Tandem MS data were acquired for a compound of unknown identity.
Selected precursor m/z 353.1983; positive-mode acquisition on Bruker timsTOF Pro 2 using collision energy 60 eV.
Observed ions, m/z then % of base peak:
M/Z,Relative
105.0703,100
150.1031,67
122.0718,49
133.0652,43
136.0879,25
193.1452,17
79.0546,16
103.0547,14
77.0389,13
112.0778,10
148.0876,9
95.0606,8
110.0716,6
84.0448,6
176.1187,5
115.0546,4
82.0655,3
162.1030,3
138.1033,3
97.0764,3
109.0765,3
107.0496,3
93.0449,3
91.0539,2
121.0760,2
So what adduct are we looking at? [M+H]+. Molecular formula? C20H24N4O2. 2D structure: Cc1ccc(N2CCCN(C(=O)C3CCc4ccccc4O3)CC2)nn1. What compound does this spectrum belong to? 1-(3,4-dihydro-2H-1-benzopyran-2-carbonyl)-4-(6-methylpyridazin-3-yl)-1,4-diazepane.
